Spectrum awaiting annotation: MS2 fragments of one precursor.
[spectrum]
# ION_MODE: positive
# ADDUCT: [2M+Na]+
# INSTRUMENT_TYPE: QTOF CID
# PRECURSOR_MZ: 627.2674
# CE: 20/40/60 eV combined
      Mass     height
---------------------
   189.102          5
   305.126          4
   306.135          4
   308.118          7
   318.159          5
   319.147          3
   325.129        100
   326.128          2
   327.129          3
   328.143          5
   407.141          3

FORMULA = C15H18N4O3
SMILES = COc1ccc(C(=O)N2CCC(c3nc(C)no3)CC2)cn1
